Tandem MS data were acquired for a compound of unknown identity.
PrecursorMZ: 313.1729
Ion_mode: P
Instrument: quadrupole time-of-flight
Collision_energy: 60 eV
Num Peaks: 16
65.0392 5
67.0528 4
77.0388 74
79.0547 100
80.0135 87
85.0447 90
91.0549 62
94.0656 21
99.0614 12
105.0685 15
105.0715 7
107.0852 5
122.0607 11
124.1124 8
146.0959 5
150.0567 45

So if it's [M+H]+, the molecule itself is 313.1729 - 1.0073 = 312.1656 Da.
For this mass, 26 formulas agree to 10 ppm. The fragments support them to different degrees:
C11H20N8O3 -0.7 ppm, 81%
C16H22F2N2O2 +2.2 ppm, 100%
C16H25FN2OS -4.9 ppm, 92%
C19H21FN2O +5.9 ppm, 92%
C15H24N2O5 -9.3 ppm, 81%
C19H21FN2O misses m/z 150.0567; C16H22F2N2O2 gets it as C8H8NO2+.
Formula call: C16H22F2N2O2 | +2.2 ppm | RDBE 6
My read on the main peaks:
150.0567 C8H8NO2+, loss of C8H15F2N
124.1124 C8H14N+, loss of C8H9F2NO2
105.0685 C8H9+, loss of C8H14F2N2O2
99.0614 C6H8F+, loss of C10H15FN2O2
94.0656 C6H8N+, loss of C10H15F2NO2
85.0447 C5H6F+, loss of C11H17FN2O2
80.0135 C4H2NO+, loss of C12H21F2NO
79.0547 C6H7+, loss of C10H16F2N2O2
77.0388 C6H5+, loss of C10H18F2N2O2
The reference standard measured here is N-[2-(4,4-difluorocyclohexyl)ethyl]-4,5,6,7-tetrahydro-2,1-benzoxazole-3-carboxamide, C16H22F2N2O2, O=C(NCCC1CCC(F)(F)CC1)c1onc2c1CCCC2.
